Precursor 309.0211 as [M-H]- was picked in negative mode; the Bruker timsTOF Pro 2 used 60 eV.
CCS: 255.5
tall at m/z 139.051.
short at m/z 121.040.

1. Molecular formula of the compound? C12H11ClN4O2S
2. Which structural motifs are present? amide, pyridine, aryl chloride
3. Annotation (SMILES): O=C(Nc1nc(-c2ncccc2Cl)ns1)C1CCCO1
4. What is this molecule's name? (2R)-N-[3-(3-chloropyridin-2-yl)-1,2,4-thiadiazol-5-yl]oxolane-2-carboxamide
